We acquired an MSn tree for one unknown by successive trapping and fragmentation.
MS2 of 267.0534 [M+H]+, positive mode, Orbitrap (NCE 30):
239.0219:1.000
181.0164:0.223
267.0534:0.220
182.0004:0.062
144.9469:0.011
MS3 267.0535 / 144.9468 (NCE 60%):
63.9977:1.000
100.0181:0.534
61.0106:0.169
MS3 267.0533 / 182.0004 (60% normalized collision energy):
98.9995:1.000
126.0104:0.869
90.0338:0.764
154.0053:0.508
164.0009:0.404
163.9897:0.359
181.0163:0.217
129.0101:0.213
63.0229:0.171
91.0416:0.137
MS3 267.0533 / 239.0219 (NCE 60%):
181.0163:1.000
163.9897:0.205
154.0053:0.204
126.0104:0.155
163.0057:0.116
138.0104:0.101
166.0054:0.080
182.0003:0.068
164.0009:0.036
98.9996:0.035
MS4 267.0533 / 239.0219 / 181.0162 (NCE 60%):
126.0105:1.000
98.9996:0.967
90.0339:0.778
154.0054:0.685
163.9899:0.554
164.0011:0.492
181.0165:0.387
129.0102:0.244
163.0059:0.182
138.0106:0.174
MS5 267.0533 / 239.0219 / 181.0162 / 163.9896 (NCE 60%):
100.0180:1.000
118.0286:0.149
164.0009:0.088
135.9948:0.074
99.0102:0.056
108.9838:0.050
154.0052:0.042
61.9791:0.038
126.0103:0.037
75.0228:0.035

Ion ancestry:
C12H12ClN2O3+, minus C2H4 gives C10H8ClN2O3+, minus C2H2O2 gives C8H6ClN2O+, minus H3N gives C8H3ClNO+
- What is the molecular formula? C12H11ClN2O3
- Assigned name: ethyl 2-(7-chloro-4-oxo-3,4-dihydroquinazolin-3-yl)acetate
- Structure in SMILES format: CCOC(=O)Cn1cnc2cc(Cl)ccc2c1=O
